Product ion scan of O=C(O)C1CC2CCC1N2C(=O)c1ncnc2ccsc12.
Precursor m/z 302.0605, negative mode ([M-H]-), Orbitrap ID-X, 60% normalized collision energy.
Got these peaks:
strong (>30%): 135.0025 107.9915
medium (5-30%): 81.9757
weak (<5%): 153.0132 41.9983
